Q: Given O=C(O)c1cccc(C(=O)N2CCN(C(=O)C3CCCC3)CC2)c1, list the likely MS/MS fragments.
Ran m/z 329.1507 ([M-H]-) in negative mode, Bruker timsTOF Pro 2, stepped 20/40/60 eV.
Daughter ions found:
0-5%: 120.0460
5-30%: 111.0815 / 146.0614 / 285.1596
30-100%: 138.0926 / 189.1038 / 329.1500
